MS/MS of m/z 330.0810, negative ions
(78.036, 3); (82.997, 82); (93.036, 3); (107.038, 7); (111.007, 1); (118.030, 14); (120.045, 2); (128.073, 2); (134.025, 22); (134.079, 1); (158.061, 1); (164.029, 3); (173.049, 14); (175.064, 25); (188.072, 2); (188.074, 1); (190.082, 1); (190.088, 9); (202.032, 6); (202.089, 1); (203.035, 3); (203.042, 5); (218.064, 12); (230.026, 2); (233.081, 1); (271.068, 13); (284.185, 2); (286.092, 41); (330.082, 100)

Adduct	[M-H]-
Candidate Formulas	C17H17NO4S (+1.4 ppm), C11H23Cl2N3O2S (-1.6 ppm), C12H18ClN5O2S (+3.9 ppm), C17H18ClN3S (-8.2 ppm); 67 CHNOPSFCl formulas within 10 ppm
Formula	C17H17NO4S
Smiles	COc1ccc(N(Cc2cccs2)C(=O)C2CC2C(=O)O)cc1
Name	2-[(4-methoxyphenyl)[(thiophen-2-yl)methyl]carbamoyl]cyclopropane-1-carboxylic acid
Instrument	Bruker timsTOF Pro 2
Collision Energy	20/40/60 eV combined
Ccs	181.1
